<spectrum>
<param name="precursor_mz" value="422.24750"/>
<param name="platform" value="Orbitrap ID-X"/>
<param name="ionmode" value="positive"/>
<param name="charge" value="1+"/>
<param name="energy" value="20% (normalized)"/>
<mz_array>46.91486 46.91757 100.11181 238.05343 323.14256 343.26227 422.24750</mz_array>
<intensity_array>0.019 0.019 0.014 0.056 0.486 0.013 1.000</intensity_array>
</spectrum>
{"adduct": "[M+H]+", "formula": "C22H35N3O3S", "fragments": "323.14256 C16H23N2O3S+; 238.05343 C11H12NO3S+", "rdbe": "7", "smiles": "C1Cc2cc(C(=O)NCC(C(C)C)N3CCC(C)CC3)ccc2N(S(C)(=O)=O)C1"}
